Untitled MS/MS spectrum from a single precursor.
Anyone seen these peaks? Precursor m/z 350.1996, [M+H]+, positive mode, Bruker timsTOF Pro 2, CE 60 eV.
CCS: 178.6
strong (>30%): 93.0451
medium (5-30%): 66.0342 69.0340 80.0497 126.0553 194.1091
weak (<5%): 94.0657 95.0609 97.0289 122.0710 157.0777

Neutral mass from [M+H]+: 350.1996 - 1.0073 = 349.1923 Da.
Elemental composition C17H24FN5O2 (+2.6 ppm, RDBE 8), picked from 29 formulas within 10 ppm.
Diagnostic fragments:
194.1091 C10H13FN3+, loss of C7H12N2O2
126.0553 C6H8NO2+, loss of C11H17FN4
97.0289 C5H5O2+, loss of C12H20FN5
95.0609 C5H7N2+, loss of C12H18FN3O2
93.0451 C5H5N2+, loss of C12H20FN3O2
80.0497 C5H6N+, loss of C12H19FN4O2
69.0340 C4H5O+, loss of C13H20FN5O
66.0342 C4H4N+, loss of C13H21FN4O2
For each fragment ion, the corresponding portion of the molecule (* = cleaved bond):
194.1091 *CC1CC(F)CN1Cc1cncnc1
126.0553 *C(=O)C1(C(=O)NC)CC1
97.0289 *C(=O)C1(C(*)=O)CC1
95.0609 *Cc1cncnc1
Taken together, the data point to CNC(=O)C1(C(=O)N(C)CC2CC(F)CN2Cc2cncnc2)CC1 (C17H24FN5O2).
